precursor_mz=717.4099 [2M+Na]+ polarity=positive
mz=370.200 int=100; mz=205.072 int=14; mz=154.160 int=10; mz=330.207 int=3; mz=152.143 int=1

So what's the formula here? C20H29NO4
What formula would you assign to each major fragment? 370.200 C20H29NNaO4+; 154.160 C10H20N+
In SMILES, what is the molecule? CCOc1ccc(C(=O)N2CCCC2C2CCCCC2O)cc1OC
Instrument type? Bruker timsTOF Pro 2
Energy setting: 60 eV
Collision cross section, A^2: 276.2
